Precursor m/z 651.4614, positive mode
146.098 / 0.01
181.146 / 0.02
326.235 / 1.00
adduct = [2M+H]+
formula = C19H27N5
fragments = 326.235 C19H28N5+
smiles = CC(C)c1nnc2n1CC(NC1CCCNc3ccccc31)CC2
instrument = Bruker timsTOF Pro 2
collision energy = 20 eV
ccs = 274.7
